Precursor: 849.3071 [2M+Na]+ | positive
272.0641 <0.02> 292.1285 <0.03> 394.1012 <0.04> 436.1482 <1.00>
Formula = C21H23N3O6
Fragments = 436.1482 C21H23N3NaO6+, 394.1012 C18H17N3NaO6+, 292.1285 C14H18N3O4+
Groups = ester; benzene ring; pyrimidine
Smiles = CC1=C(C(=O)OC(C)C)C(c2ccc3c(c2)OCO3)c2c(n(C)c(=O)n(C)c2=O)N1
Instrument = Bruker timsTOF Pro 2
Collision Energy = 20/40/60 eV combined
Ccs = 287.2
